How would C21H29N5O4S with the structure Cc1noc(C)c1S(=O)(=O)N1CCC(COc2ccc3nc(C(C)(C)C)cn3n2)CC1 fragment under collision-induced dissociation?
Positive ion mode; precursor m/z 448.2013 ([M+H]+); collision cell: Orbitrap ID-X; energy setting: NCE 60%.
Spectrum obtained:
-----
69.0698:4.1
97.0885:9.4
98.0963:57.3
117.9957:50.4
136.0505:7.0
160.0063:72.6
163.1104:4.3
177.0898:10.2
191.1054:6.6
192.1132:100.0
257.0957:64.3
351.1122:6.3
-----
